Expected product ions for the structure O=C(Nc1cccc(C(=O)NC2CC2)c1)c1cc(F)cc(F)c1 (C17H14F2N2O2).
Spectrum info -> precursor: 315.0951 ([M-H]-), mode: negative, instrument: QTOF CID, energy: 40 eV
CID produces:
113.0208=1000 93.0151=780 118.0299=315 201.0675=182 73.0093=125 231.0500=47 174.0572=25 82.0300=22
CCS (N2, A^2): 176.8
